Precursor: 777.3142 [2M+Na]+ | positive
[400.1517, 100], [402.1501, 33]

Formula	C18H24ClN5O2
Rdbe	9
Instrument	Bruker timsTOF Pro 2
Collision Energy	40 eV
Ccs	283.6
